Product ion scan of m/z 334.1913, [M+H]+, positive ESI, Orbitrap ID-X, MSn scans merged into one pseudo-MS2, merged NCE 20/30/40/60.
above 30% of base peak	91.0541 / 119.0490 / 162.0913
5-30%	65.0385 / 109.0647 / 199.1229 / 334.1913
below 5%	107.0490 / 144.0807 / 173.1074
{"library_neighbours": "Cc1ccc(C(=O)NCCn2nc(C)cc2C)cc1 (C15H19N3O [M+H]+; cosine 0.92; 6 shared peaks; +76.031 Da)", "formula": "C21H23N3O", "fragments": "199.1229 C13H15N2+; 173.1074 C11H13N2+; 162.0913 C10H12NO+; 119.0490 C8H7O+; 91.0541 C7H7+", "smiles": "Cc1ccccc1C(=O)NCCn1nc(C)c(-c2ccccc2)c1C"}
